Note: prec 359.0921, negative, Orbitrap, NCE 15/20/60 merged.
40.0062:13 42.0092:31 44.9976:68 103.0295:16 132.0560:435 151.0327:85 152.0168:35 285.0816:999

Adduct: [M+HCOO]-
Neutral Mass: 314.0950
Candidate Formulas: C13H15F5O3 (-0.8 ppm), C11H20FO7P (+2.6 ppm), C14H14N6OS (-3.4 ppm); 31 CHNOPSFCl formulas within 5 ppm
Formula: C14H14N6OS
Fragments: 152.0168 C7H6NOS-
Rdbe: 11
Groups: amide; pyridine; thiophene
Smiles: Cc1sc(-n2cnnn2)c(C(=O)NCc2ccccn2)c1C
